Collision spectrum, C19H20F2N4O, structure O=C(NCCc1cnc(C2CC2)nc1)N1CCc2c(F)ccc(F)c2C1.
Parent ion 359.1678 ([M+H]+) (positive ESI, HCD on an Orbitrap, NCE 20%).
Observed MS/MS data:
M/Z,INTENSITY
147.0916,0.08
170.0775,0.24
190.0973,0.52
192.1129,0.02
359.1670,1.00
